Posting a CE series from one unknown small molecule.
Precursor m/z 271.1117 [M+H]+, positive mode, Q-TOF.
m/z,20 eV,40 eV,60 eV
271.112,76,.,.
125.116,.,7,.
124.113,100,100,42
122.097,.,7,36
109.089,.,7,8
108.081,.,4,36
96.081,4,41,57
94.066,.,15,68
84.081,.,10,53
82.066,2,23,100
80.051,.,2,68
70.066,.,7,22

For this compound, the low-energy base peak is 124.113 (C8H14N+) and the high-energy base peak is 82.066 (C5H8N+).
Fragments	124.113 C8H14N+; 122.097 C8H12N+; 108.081 C7H10N+; 96.081 C6H10N+; 94.066 C6H8N+; 84.081 C5H10N+; 82.066 C5H8N+; 80.051 C5H6N+
Formula	C12H18N2O3S
Smiles	C=CCN1CCC(NS(=O)(=O)c2ccco2)CC1
Name	N-[1-(prop-2-en-1-yl)piperidin-4-yl]furan-2-sulfonamide
